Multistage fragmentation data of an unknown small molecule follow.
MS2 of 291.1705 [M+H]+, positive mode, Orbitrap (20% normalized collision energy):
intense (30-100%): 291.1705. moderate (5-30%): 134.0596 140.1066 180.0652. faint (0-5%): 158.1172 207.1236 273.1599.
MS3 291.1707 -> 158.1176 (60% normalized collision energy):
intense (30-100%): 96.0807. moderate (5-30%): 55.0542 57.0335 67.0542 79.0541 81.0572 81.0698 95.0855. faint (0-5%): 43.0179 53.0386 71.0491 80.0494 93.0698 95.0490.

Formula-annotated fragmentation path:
C16H23N2O3+ -(C8H7NO)-> C8H16NO2+
{"formula": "C16H22N2O3", "smiles": "O=C(O)CCC1CCCN(C(=O)CCc2cccnc2)C1"}
